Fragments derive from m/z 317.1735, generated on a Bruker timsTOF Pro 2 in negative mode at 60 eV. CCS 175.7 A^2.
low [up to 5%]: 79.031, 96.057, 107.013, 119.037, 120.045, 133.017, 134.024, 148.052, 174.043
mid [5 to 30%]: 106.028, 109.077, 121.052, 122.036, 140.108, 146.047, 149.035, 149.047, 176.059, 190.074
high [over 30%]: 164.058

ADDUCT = [M-H]-
FORMULA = C15H22N6O2
SMILES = O=c1[nH]c(N2CCCC(C(=O)NCCC)C2)nc2c1cnn2C
